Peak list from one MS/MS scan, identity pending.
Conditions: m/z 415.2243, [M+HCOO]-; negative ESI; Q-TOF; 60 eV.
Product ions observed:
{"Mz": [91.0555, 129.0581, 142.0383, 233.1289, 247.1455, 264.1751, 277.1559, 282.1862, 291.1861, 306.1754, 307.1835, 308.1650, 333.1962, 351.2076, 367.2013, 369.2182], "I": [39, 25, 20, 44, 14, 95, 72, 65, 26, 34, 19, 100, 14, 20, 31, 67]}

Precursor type [M+HCOO]-; M(neutral) = 415.2243 - 44.9982 = 370.2261 Da.
Formula: C22H30N2O3, +1.2 ppm, RDBE 9 (one of 43 candidates at 10 ppm).
Fragment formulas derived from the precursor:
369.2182 C22H29N2O3-, loss of formic acid from the adduct (CH2O2)
308.1650 C20H22NO2-, loss of C3H9NO3
291.1861 C20H23N2-, loss of C3H8O5
282.1862 C19H24NO-, loss of C4H7NO4
277.1559 C15H21N2O3-, loss of C8H10O2
264.1751 C19H22N-, loss of C4H9NO5
233.1289 C13H17N2O2-, loss of C10H14O3
129.0581 C9H7N-, loss of C14H24NO5
91.0555 C7H7-, loss of C16H24N2O5
The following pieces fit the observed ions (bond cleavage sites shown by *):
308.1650 *C(=O)C(NC(=O)c1ccc(C)cc1)C12CC3CC(CC(C3)C1)C2
282.1862 *C(NC(=O)c1ccc(C)cc1)C12CC3CC(CC(C3)C1)C2
277.1559 *C(=O)NC(C(=O)NCCO)C12CC3CC(CC(C3)C1)C2
233.1289 *NC(=O)C(NC(*)=O)C12CC3CC(CC(C3)C1)C2
The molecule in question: 2-(adamantan-1-yl)-N-(2-hydroxyethyl)-2-[(4-methylphenyl)formamido]acetamide (C22H30N2O3), SMILES Cc1ccc(C(=O)NC(C(=O)NCCO)C23CC4CC(CC(C4)C2)C3)cc1.
This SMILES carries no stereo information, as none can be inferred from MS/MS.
